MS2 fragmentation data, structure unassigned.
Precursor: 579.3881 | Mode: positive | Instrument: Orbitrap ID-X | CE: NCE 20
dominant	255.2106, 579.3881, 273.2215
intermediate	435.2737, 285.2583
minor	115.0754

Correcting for [M+H]+, the parent compound comes out at 579.3881 - 1.0073 = 578.3808 Da.
Within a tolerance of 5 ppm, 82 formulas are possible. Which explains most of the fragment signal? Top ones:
C30H46N10O2 +0.5 ppm, 100%
C33H54O8 -1.8 ppm, 100%
C37H54O3S +2.5 ppm, 100%
Equal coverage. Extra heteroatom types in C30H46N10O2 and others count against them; C33H54O8 stands (-1.8 ppm, RDBE 7).
Product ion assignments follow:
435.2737 C25H39O6+, loss of C8H16O2
285.2583 C21H33+, loss of C12H22O8
273.2215 C19H29O+, loss of C14H26O7
255.2106 C19H27+, loss of C14H28O8
115.0754 C6H11O2+, loss of C27H44O6
Fragment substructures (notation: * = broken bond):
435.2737 *C1CC2C3CCC4CC(OC5OC(CO)C(O)C(O)C5O)CCC4(C)C3CCC2(C)C1*
115.0754 *OC1(*)CCC(C)CO1
Biosynthetic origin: Terpenoids; Steroids
The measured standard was TIMOSAPONIN A1 (C33H54O8), SMILES C12(C)CCC(OC3OC(CO)C(O)C(O)C3O)CC1CCC1C2CCC2(C)C1CC1OC3(CCC(C)CO3)C(C)C12.
